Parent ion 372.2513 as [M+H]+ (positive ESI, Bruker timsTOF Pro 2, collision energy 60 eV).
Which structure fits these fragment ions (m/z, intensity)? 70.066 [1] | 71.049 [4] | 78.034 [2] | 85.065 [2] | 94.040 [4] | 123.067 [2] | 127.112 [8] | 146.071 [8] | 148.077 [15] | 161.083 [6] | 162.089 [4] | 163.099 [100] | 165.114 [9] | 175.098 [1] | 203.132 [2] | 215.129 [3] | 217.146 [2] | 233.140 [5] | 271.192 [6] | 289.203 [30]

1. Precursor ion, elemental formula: C19H30N7O+
2. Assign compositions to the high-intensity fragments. 289.203 C16H25N4O+, 165.114 C8H13N4+, 163.099 C8H11N4+, 146.071 C8H8N3+, 127.112 C8H15O+
3. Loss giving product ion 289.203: C3H5N3
4. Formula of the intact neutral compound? C19H29N7O
5. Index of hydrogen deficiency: 9
6. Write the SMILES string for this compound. CC(C)C1OCCCC1Nc1ccnc(N2CCCC2c2nncn2C)n1
